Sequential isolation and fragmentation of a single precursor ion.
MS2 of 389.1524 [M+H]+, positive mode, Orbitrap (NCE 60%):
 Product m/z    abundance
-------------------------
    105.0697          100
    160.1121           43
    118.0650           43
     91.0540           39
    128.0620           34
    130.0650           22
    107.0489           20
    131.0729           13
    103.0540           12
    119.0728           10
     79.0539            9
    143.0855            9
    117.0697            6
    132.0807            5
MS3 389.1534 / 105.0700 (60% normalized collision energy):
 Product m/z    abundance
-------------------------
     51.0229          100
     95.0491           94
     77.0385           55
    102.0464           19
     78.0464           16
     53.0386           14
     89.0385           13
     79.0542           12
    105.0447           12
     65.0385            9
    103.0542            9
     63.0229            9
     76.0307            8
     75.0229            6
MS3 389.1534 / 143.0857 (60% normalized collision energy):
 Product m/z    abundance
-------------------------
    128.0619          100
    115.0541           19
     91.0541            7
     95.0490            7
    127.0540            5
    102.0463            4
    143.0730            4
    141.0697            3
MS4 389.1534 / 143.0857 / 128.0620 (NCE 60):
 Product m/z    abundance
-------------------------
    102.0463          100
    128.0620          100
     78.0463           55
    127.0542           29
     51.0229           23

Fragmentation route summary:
C20H25N2O4S+, minus C12H16N2O4S gives C8H9+
C20H25N2O4S+, minus C9H14N2O4S gives C11H11+, minus CH3 gives C10H8+
FORMULA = C20H24N2O4S
SMILES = CS(=O)(=O)c1ccc(CNC(=O)N2CC(C)OC(c3ccccc3)C2)cc1
